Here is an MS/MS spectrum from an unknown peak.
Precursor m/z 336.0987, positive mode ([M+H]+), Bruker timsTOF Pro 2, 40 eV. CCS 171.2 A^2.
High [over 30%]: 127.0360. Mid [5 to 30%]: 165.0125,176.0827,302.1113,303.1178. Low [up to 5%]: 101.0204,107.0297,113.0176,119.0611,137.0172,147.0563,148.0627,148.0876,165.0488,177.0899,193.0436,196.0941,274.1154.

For [M+H]+ the neutral molecule weighs 336.0987 - 1.0073 = 335.0914.
Mass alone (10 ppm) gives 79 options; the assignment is C16H15F2N3OS, error +3.1 ppm, RDBE 10.
Product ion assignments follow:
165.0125 C7H5N2OS+, loss of C9H11F2N
137.0172 C6H5N2S+, loss of C10H11F2NO
127.0360 C7H5F2+, loss of C9H11N3OS
Fragments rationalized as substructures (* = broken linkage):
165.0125 *CC(Sc1ncccn1)C(*)=O
137.0172 *CC(*)Sc1ncccn1
127.0360 *Cc1ccc(F)cc1F
Identified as 1-[(2,4-difluorophenyl)methyl]-3-(pyrimidin-2-ylsulfanyl)piperidin-2-one (C16H15F2N3OS); SMILES: C1CCC(Sc2ncccn2)C(=O)N1Cc1ccc(F)cc1F
